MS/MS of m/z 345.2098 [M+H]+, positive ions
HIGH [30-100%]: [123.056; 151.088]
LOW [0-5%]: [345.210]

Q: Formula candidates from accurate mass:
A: C18H32O4S (+1.1 ppm), C19H28N4S (-2.7 ppm), C19H25FN4O (+3.7 ppm), C16H29FN4OS (-6.1 ppm), C16H31F3O2S (+8.2 ppm); 29 CHNOPSFCl formulas within 10 ppm
Q: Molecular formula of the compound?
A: C19H25FN4O
Q: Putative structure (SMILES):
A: CCn1nc(C)c(C(=O)N2CCN(Cc3ccccc3F)CC2)c1C
Q: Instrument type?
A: Bruker timsTOF Pro 2
Q: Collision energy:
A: 20/40/60 eV combined
Q: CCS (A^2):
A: 188.2
